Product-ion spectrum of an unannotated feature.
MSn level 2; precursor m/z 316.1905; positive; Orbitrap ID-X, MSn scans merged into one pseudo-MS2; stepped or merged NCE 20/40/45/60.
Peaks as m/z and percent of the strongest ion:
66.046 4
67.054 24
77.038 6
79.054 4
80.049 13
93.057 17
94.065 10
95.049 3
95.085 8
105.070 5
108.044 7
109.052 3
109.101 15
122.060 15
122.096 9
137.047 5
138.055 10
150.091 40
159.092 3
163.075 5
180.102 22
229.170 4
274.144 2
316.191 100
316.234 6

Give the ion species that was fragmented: [M+H]+
State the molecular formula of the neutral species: C19H25NO3
Compound: 2-bicyclo[2.2.1]hept-2-yl-N-(6-propyl-1,3-benzodioxol-5-yl)acetamide
Putative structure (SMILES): CCCc1cc2c(cc1NC(=O)CC1CC3CCC1C3)OCO2
